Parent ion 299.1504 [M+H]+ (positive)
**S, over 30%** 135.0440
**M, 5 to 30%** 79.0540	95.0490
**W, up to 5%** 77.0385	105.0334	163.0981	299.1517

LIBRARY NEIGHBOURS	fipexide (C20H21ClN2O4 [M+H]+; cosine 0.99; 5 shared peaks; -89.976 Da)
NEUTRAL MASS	298.1430
CANDIDATE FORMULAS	C8H20ClFN8O (-0.5 ppm), C16H18N4O2 (+0.5 ppm), C16H26OS2 (+2.1 ppm); 14 CHNOPSFCl formulas within 5 ppm
FORMULA	C16H18N4O2
FRAGMENTS	135.0440 C8H7O2+, 105.0334 C7H5O+, 95.0490 C6H7O+, 79.0540 C6H7+
DIAGNOSTIC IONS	135.0440 = methylenedioxybenzyl or methoxybenzoyl; 77.0385 = phenyl
CLASS	Organoheterocyclic compounds > Diazinanes > Piperazines
SMILES	c1cnc(N2CCN(Cc3ccc4c(c3)OCO4)CC2)nc1
NAME	piribedil
INSTRUMENT	Orbitrap ID-X
COLLISION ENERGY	stepped or merged NCE 15/20/30/60
